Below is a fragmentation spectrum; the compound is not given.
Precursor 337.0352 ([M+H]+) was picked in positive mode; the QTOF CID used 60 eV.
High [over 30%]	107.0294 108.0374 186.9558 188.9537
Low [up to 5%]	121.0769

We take [M+H]+, so the intact neutral weighs 337.0352 - 1.0073 = 336.0279 Da.
Elemental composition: C15H14BrFN2O, +1.7 ppm, RDBE 9.
How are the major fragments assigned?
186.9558 C7H5BrF+, loss of C8H10N2O
108.0374 C7H5F+, loss of C8H10BrN2O
107.0294 C7H4F+, loss of C8H11BrN2O
The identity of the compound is CC(=O)Nc1cccc(NCc2ccc(F)cc2Br)c1, formula C15H14BrFN2O.
